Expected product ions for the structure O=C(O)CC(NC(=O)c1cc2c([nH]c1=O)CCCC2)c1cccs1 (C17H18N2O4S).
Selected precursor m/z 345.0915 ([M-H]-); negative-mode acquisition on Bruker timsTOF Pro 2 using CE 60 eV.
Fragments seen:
m/z: 82.9953,109.0097,109.0140,118.0290,120.0454,144.0450,145.0390,146.0611,148.0771,173.0726,191.0843
abundance: 25,55,22,50,363,89,64,858,853,1000,391
